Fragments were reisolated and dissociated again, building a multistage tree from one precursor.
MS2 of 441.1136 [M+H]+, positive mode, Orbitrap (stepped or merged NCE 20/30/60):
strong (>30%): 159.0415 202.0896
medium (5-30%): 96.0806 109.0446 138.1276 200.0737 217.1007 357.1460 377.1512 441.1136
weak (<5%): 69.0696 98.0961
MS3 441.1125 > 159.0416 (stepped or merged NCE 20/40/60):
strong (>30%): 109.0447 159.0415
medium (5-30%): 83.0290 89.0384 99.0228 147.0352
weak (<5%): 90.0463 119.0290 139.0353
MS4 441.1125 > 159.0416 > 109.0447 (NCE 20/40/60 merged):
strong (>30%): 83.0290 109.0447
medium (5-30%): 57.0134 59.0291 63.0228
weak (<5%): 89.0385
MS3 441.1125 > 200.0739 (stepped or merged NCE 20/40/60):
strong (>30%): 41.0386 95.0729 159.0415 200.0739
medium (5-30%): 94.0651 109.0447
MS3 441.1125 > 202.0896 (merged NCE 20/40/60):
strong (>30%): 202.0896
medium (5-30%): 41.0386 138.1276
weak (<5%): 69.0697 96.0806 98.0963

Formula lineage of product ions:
C17H24F3N2O4S2+ -(C9H18N2O4S2)-> C8H6F3+ -(CF2)-> C7H6F+
C17H24F3N2O4S2+ -(C8H10F3NO2S)-> C9H14NO2S+
C17H24F3N2O4S2+ -(C8H8F3NO2S)-> C9H16NO2S+
Question: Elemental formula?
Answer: C17H23F3N2O4S2
Question: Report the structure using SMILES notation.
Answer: O=S(=O)(Cc1ccc(C(F)(F)F)cc1)NCC1CCN(S(=O)(=O)C2CC2)CC1
